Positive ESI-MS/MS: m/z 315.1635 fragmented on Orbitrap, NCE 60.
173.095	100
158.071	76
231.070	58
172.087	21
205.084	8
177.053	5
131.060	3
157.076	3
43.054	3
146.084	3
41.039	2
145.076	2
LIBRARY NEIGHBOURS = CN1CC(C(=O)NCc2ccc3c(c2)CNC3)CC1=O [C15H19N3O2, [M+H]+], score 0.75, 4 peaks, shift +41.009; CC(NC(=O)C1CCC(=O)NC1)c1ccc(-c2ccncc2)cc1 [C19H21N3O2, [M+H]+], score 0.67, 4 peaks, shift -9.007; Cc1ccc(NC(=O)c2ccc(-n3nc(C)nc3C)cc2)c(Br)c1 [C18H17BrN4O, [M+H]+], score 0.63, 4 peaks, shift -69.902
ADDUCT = [M+H]+
FORMULA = C17H22N4S
RDBE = 9
NAME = 8-ethyl-3-(hexylsulfanyl)-5H-[1,2,4]triazino[5,6-b]indole
SMILES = CCCCCCSc1nnc2c(n1)[nH]c1ccc(CC)cc12
